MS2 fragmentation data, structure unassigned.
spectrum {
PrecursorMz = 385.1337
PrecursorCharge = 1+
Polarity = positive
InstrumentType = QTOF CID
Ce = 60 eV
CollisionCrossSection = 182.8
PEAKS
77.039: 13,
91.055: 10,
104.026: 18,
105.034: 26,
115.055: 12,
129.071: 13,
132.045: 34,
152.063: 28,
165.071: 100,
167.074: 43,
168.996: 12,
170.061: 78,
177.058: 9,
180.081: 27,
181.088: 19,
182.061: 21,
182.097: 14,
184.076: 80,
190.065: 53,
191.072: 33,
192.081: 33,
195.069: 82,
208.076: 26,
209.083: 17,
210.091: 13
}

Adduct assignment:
[M+H]+
Formula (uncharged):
C19H20N4O3S
Write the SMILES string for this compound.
CCNS(=O)(=O)c1cccc(C(=O)Nc2cccc(Cn3ccnc3)c2)c1
